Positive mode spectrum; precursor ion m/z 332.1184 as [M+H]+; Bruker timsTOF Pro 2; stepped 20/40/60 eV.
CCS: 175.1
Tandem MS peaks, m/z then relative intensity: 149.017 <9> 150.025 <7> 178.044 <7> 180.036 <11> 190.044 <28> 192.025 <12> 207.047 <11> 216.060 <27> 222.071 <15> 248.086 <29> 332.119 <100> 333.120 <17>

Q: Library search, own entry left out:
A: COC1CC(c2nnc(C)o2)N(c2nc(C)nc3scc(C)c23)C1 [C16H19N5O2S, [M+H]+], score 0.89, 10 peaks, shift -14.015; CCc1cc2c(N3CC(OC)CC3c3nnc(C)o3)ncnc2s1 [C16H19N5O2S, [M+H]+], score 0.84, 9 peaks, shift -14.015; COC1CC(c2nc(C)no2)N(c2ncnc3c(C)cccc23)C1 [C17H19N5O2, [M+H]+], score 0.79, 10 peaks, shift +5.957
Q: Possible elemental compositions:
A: C15H17N5O2S (+2.5 ppm), C10H23FN3O4PS (-5.9 ppm), C9H17ClF3N7O (-7.2 ppm), C14H16F3N3O3 (-9.8 ppm); 61 CHNOPSFCl formulas within 10 ppm
Q: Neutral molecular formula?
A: C15H17N5O2S
Q: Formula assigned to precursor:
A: C15H18N5O2S+
Q: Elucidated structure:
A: COC1CC(c2nnc(C)o2)N(c2ncnc3sc(C)cc23)C1
